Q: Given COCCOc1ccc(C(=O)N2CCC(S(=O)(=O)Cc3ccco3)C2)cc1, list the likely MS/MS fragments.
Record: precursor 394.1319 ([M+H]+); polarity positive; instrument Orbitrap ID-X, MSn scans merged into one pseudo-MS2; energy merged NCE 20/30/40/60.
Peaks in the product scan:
small (up to 5%)	53.038 [C4H5+] / 394.131 [C19H24NO6S+]
medium (5 to 30%)	65.038 [C5H5+] / 81.033 [C5H5O+] / 111.044
large (over 30%)	59.049 [C3H7O+] / 121.028 [C7H5O2+] / 179.070 [C10H11O3+]
